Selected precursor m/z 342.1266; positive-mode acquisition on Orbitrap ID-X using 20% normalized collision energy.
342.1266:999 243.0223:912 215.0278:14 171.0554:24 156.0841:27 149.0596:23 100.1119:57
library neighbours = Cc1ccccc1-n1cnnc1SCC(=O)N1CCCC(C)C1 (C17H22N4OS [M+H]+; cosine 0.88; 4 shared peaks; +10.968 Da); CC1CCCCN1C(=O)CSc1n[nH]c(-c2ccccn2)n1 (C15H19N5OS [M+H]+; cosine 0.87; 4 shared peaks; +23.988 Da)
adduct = [M+H]+
neutral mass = 341.1198
formula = C18H19N3O2S
fragments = 243.0223 C12H7N2O2S+, 100.1119 C6H14N+
smiles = O=C(CSc1ncnc2c1oc1ccccc12)N1CCC(C)CC1
